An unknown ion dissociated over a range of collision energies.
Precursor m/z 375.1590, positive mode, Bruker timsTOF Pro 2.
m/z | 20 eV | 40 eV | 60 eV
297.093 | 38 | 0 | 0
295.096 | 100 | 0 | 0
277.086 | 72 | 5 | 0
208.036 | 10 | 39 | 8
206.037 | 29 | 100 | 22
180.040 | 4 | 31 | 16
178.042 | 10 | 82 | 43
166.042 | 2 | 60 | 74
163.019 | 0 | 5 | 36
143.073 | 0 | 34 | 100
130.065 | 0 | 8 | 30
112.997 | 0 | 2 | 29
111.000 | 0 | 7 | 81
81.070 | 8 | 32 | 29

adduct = [M+H]+
formula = C19H23ClN4O2
smiles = CCc1c(C(=O)N2CCOCC23CCCC3)nnn1-c1cccc(Cl)c1
